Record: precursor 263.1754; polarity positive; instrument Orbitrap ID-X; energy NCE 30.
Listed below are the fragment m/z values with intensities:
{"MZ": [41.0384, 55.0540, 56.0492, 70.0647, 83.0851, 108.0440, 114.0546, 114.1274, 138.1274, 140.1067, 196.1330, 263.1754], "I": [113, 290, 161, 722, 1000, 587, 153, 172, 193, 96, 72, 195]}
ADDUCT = [M+H]+
NEUTRAL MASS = 262.1681
PRECURSOR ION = C15H23N2O2+
FRAGMENTS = 138.1274 C9H16N+, 114.1274 C7H16N+, 108.0440 C6H6NO+, 83.0851 C6H11+, 70.0647 C4H8N+, 56.0492 C3H6N+, 55.0540 C4H7+, 41.0384 C3H5+
FORMULA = C15H22N2O2
RDBE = 6
GROUPS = amide
SMILES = CN(CC1CCCC1)C(=O)Cc1cc(C2CC2)no1
